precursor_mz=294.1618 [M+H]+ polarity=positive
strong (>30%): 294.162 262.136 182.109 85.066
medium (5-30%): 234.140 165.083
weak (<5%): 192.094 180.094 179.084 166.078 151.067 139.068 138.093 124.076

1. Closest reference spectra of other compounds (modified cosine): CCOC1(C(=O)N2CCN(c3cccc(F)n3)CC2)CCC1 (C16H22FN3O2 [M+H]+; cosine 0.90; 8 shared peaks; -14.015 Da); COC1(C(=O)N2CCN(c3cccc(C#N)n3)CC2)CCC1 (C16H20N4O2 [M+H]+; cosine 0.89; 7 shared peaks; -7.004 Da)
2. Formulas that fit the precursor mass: C15H20FN3O2 (+1.9 ppm), C13H25FNO3P (-3.7 ppm), C10H23N5O3S (+8.1 ppm); 14 CHNOPSFCl formulas within 10 ppm
3. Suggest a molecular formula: C15H20FN3O2
4. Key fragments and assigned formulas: 262.136 C14H17FN3O+; 234.140 C13H17FN3+; 182.109 C9H13FN3+; 165.083 C9H10FN2+; 85.066 C5H9O+
5. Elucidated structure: COC1(C(=O)N2CCN(c3cccc(F)n3)CC2)CCC1
6. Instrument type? Bruker timsTOF Pro 2
7. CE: 20 eV
8. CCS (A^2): 163.0
